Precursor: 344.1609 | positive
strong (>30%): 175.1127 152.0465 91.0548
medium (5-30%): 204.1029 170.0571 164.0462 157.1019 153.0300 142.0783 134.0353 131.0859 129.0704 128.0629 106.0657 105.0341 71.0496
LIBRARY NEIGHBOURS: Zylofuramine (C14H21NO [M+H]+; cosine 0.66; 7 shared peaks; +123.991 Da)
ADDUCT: [M+H]+
CANDIDATE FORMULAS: C18H21N3O4 (+1.2 ppm), C15H22FN3O5 (-2.1 ppm), C12H23F2N3O6 (-5.4 ppm), C15H25N3O4S (-8.6 ppm); 51 CHNOPSFCl formulas within 10 ppm
FORMULA: C18H21N3O4
SMILES: Cn1ncc(C(=O)O)c1C(=O)NCC1(c2ccccc2)CCCCO1
INSTRUMENT: Bruker timsTOF Pro 2
COLLISION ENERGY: stepped 20/40/60 eV
CCS: 177.1
